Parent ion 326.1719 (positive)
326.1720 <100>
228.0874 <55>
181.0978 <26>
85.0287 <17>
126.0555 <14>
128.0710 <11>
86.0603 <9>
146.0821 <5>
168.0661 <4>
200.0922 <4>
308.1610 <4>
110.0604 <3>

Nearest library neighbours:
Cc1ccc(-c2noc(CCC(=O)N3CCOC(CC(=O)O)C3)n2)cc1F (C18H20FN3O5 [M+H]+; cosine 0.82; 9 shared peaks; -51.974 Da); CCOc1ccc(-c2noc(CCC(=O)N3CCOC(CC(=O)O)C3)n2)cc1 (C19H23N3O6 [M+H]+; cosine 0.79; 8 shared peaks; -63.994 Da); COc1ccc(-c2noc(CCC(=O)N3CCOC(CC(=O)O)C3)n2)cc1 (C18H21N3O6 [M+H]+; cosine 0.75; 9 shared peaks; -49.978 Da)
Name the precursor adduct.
[M+H]+
Which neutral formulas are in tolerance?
C12H24FN3O6 (-0.9 ppm), C21H21F2N (+1.3 ppm), C15H23N3O5 (+2.6 ppm), C13H28FN3OS2 (-3.6 ppm), C18H25F2NS (-9.1 ppm); 29 CHNOPSFCl formulas within 10 ppm
Neutral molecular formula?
C15H23N3O5
Ring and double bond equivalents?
6
Which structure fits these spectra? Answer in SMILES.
CC(C)(C)c1noc(CCC(=O)N2CCOC(CC(=O)O)C2)n1
Instrument:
Bruker timsTOF Pro 2
Collision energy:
stepped 20/40/60 eV
CCS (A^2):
179.2
